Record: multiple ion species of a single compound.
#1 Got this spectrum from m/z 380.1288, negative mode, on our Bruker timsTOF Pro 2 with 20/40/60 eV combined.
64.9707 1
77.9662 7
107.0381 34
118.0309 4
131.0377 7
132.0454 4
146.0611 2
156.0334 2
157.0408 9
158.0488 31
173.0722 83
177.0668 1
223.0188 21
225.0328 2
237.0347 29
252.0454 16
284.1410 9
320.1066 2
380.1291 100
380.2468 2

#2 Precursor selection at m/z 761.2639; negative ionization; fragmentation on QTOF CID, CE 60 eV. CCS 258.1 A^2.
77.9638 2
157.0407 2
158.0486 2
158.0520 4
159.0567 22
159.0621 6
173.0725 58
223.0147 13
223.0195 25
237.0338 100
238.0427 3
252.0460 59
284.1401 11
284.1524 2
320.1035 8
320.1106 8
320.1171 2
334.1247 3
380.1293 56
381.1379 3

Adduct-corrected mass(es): 381.1361 from 380.1288 as [M-H]-; 381.1356 from 761.2639 as [2M-H]-.
Top-ranked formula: C17H23N3O5S. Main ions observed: from the [M-H]- precursor, 252.0454 C10H10N3O3S-; 237.0347 C10H9N2O3S-; 173.0722 C10H9N2O-; 157.0408 C9H5N2O-; 77.9662 NO2S-. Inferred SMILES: CCC(C)CC(NS(=O)(=O)c1cnn(-c2ccccc2OC)c1)C(=O)O.
